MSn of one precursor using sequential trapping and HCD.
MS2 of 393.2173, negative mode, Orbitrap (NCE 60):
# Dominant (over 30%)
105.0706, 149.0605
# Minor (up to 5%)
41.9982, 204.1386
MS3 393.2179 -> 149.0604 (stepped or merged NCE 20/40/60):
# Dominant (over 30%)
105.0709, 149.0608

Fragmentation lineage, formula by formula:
C24H29N2O3- -(C15H20N2O)-> C9H9O2-
Determine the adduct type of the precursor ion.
[M-H]-
State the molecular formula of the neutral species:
C24H30N2O3
Which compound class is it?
Benzopyrans / 1-benzopyrans
Propose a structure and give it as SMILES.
Cc1cc(C)cc(C(=O)N(NC(=O)c2ccc3c(c2C)CCCO3)C(C)(C)C)c1
Can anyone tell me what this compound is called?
chromafenozide
